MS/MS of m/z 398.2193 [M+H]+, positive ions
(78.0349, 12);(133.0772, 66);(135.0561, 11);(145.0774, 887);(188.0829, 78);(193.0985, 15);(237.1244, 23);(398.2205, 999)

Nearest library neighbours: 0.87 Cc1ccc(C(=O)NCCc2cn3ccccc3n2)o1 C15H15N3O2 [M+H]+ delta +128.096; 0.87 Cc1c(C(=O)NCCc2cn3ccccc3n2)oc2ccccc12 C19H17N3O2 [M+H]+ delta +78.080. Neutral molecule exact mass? 397.2114. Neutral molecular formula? C21H27N5O3. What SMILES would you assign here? COCCn1nc2c(c1C(=O)NCc1c(C)nc3ccccn13)CC(C)OC2C. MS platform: Bruker timsTOF Pro 2. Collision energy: stepped 20/40/60 eV. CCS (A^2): 201.4.
